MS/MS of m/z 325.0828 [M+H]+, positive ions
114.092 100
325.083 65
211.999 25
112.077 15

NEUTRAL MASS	324.0755
CANDIDATE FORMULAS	C12H15F3N2O3S (-0.1 ppm), C11H13N6O4P (+6.0 ppm), C13H14FN4O3P (-10.0 ppm); 86 CHNOPSFCl formulas within 10 ppm
FORMULA	C12H15F3N2O3S
PRECURSOR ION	C12H16F3N2O3S+
FRAGMENTS	211.999 C6H5F3NO2S+, 114.092 C6H12NO+, 112.077 C6H10NO+
SMILES	CC1CN(S(=O)(=O)c2ccc(C(F)(F)F)nc2)C(C)CO1
INSTRUMENT	Bruker timsTOF Pro 2
COLLISION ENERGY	20 eV
CCS	166.3
